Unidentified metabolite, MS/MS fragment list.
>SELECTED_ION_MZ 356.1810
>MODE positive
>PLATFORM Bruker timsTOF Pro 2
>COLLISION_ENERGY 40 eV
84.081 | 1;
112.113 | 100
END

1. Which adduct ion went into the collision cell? [M+H]+
2. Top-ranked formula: C17H26FN3O2S
3. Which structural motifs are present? tertiary amine, sulfonamide, benzene ring, piperidine, piperazine, aryl fluoride
4. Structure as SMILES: CN1CCCCC1CN1CCN(S(=O)(=O)c2ccccc2F)CC1
